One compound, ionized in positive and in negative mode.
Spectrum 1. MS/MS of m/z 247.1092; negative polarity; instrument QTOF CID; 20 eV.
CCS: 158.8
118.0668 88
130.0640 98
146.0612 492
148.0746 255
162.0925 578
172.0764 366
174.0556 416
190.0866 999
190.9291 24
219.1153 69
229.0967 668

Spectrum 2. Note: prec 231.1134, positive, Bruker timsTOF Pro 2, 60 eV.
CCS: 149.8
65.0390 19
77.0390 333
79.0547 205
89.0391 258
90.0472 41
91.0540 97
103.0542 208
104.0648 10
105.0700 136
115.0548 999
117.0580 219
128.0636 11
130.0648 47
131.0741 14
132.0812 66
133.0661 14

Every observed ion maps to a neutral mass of 248.1165 from 247.1092 as [M-H]-; 248.1167 from 231.1134 as [M+H-H2O]+.
formula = C13H16N2O3
fragments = from the [M-H]- precursor, 229.0967 C13H13N2O2-; 190.0866 C11H12NO2-; 174.0556 C10H8NO2-; 162.0925 C10H12NO-; 146.0612 C9H8NO-
smiles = CNC(=O)CC(=O)NC1c2ccccc2CC1O
name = N'-[(1R,2S)-2-hydroxy-2,3-dihydro-1H-inden-1-yl]-N-methylpropanediamide
